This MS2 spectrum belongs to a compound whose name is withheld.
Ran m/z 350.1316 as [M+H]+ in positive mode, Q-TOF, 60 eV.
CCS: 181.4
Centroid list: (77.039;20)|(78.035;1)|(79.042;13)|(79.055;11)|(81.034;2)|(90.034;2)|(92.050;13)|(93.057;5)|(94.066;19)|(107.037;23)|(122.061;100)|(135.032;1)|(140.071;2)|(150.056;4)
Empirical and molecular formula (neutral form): C17H17F2N3O3. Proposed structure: COc1cccc(CC(=O)N(C)CC(=O)Nc2cc(F)cc(F)c2)n1.
